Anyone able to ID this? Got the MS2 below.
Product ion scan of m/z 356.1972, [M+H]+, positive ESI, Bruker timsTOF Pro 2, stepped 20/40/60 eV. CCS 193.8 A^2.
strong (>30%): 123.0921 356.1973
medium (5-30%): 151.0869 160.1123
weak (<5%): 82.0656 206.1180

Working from [M+H]+: M = 356.1972 - 1.0073 = 355.1899 Da.
Only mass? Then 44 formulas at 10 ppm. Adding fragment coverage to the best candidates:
C20H25N3O3 +0.9 ppm, 100%
C13H25N9OS -1.0 ppm, 100%
C17H26FN3O4 -2.3 ppm, 100%
C15H26ClN7O +3.3 ppm, 100%
C14H26N7O2P +3.8 ppm, 100%
Candidate C20H25N3O3 preferred (+0.9 ppm, RDBE 10); candidates such as C13H25N9OS achieve the same coverage only with more heteroatom kinds.
Formulas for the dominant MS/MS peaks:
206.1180 C12H16NO2+, loss of C8H10N2O
160.1123 C11H14N+, loss of C9H12N2O3
151.0869 C8H11N2O+, loss of C12H15NO2
123.0921 C7H11N2+, loss of C13H15NO3
82.0656 C5H8N+, loss of C15H18N2O3
Assigned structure Cc1nn(C)c(C)c1CC(=O)N1CCC(C(=O)O)(c2ccccc2)CC1; molecular formula C20H25N3O3.
